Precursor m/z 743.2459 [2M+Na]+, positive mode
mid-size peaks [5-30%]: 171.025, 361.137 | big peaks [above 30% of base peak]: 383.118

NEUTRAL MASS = 360.1285
FORMULA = C19H18F2N2O3
FRAGMENTS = 171.025 C8H5F2O2+
SMILES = CN(C(=O)c1ccc(OC(F)F)cc1)C1CCN(c2ccccc2)C1=O
NAME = 4-(difluoromethoxy)-N-methyl-N-(2-oxo-1-phenylpyrrolidin-3-yl)benzamide
INSTRUMENT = Bruker timsTOF Pro 2
COLLISION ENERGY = stepped 20/40/60 eV
CCS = 263.4
